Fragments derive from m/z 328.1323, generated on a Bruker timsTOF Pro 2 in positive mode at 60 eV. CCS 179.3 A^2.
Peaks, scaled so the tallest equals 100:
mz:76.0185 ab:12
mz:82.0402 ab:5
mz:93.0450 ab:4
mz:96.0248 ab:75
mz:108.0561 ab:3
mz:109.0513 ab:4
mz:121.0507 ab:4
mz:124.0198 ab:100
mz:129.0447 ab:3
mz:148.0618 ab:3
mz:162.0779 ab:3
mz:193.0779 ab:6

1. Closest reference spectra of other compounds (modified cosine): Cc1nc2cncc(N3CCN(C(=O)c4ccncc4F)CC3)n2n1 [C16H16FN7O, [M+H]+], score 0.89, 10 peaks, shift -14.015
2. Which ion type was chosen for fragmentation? [M+H]+
3. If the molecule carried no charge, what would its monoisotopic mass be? 327.1244
4. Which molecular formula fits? C15H14FN7O
5. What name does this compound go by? 1-(3-fluoropyridine-4-carbonyl)-4-{[1,2,4]triazolo[1,5-a]pyrazin-5-yl}piperazine
6. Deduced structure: O=C(c1ccncc1F)N1CCN(c2cncc3ncnn23)CC1
